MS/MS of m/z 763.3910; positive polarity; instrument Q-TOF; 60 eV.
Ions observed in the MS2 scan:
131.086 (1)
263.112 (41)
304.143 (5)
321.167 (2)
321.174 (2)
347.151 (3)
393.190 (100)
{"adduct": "[2M+Na]+", "formula": "C20H26N4O3", "smiles": "CCOC(=O)NCCC(=O)Nc1c(C)cnn1C1CCCc2ccccc21"}
